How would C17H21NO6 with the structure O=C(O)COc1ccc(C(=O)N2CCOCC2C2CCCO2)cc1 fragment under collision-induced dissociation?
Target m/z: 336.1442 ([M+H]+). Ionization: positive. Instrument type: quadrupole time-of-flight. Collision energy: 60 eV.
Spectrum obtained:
- Abundant (over 30%): 121.029 [C7H5O2+]
- Less abundant (5 to 30%): 93.034 [C6H5O+], 179.034 [C9H7O4+]
- Low abundance (up to 5%): 65.039 [C5H5+], 77.039 [C6H5+], 92.026 [C6H4O+], 109.029 [C6H5O2+]
